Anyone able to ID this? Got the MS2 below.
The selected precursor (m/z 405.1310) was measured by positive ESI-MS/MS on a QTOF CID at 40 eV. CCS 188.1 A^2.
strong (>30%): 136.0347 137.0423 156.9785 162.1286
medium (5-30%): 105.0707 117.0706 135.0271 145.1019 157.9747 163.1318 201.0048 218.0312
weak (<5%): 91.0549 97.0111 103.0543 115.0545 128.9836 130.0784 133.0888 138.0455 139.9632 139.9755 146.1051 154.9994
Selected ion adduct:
[M+H]+
What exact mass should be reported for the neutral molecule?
404.1228
What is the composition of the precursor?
C20H25N2O3S2+
Major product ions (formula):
162.1286 C11H16N+; 137.0423 C8H9S+; 136.0347 C8H8S+
Formula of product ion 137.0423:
C8H9S+
Which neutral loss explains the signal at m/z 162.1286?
C9H9NO3S2
Formula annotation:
C20H24N2O3S2
Count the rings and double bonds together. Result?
10
Present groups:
urea, benzene ring, thiophene
Structure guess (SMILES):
Cc1ccccc1C1(CNC(=O)NC2CC(C)S(=O)(=O)c3sccc32)CC1
